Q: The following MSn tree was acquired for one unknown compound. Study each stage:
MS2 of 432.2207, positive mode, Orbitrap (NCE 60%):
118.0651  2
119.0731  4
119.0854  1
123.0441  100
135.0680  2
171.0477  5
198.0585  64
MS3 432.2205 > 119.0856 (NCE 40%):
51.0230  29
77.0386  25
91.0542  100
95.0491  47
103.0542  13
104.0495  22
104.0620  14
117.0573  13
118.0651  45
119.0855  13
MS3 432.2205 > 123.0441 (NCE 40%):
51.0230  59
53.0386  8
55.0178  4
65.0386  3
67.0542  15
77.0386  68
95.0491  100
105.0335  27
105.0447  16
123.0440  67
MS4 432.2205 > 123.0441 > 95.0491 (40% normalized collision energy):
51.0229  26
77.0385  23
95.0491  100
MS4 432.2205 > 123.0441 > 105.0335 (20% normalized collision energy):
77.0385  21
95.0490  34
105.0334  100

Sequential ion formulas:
C24H34NO4S+ -(C15H23NO4S)-> C9H11+
C24H34NO4S+ -(C17H27NO2S)-> C7H7O2+ -(CO)-> C6H7O+
C24H34NO4S+ -(C17H27NO2S)-> C7H7O2+ -(H2O)-> C7H5O+
1. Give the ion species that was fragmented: [M+H]+
2. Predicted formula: C24H33NO4S
3. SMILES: CC(C)(C)Oc1cc(CCC(C)(C)N2Cc3ccc(S(C)(=O)=O)cc3C2)ccc1O
